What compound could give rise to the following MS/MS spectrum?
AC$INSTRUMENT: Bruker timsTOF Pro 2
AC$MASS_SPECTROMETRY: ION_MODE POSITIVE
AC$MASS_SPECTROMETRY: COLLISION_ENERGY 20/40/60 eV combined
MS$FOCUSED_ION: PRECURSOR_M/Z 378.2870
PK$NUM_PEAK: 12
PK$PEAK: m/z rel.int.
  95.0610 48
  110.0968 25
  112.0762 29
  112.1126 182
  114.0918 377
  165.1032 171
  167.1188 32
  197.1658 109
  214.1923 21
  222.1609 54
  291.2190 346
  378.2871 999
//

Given [M+H]+, one obtains M = 378.2870 - 1.0073 = 377.2797 Da.
Mass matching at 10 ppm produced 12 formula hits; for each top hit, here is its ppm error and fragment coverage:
C20H35N5O2 +1.7 ppm, 100%
C15H36ClN9 +4.0 ppm, 94%
C18H34F3N5 +8.2 ppm, 86%
Evidence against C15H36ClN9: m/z 167.1188 is matched only by C9H15N2O+ from C20H35N5O2.
Best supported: C20H35N5O2, mass error +1.7 ppm, RDBE 6.
Assigned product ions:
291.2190 C16H27N4O+, loss of morpholine (C4H9NO)
222.1609 C12H20N3O+, loss of C8H16N2O
197.1658 C11H21N2O+, loss of C9H15N3O
165.1032 C9H13N2O+, loss of C11H23N3O
114.0918 C6H12NO+, loss of C14H24N4O
112.1126 C7H14N+, loss of C13H22N4O2
95.0610 C5H7N2+, loss of C15H29N3O2
Structural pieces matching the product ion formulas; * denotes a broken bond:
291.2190 *CCN1CCC(NC2CCCOC2c2cnn(C)c2)CC1
197.1658 *C1CCN(CCN2CCOCC2)CC1
165.1032 *C1CCCOC1c1cnn(C)c1
114.0918 *CCN1CCOCC1
This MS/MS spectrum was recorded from Cn1cc(C2OCCCC2NC2CCN(CCN3CCOCC3)CC2)cn1, which has the formula C20H35N5O2.
